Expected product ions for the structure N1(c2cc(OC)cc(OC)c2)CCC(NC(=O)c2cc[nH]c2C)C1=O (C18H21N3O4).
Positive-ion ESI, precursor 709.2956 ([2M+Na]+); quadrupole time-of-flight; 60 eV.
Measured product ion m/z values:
major (>30%): 366.1432
moderate (5-30%): 284.1379
